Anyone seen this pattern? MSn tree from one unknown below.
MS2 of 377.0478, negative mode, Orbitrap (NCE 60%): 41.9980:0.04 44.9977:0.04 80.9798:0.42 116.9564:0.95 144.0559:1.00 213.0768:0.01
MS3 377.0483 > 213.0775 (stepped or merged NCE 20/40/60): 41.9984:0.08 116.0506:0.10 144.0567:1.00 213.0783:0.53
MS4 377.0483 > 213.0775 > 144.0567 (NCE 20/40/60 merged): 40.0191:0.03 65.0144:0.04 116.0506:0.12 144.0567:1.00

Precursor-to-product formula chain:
C16H14ClN4O3S- -(C5H5ClO2S)-> C11H9N4O- -(C3H3NO)-> C8H6N3-
Name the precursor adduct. [M+HCOO]-
What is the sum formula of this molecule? C15H13ClN4OS
Can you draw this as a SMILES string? O=C(NCCn1ccc(-c2ccncc2)n1)c1ccc(Cl)s1
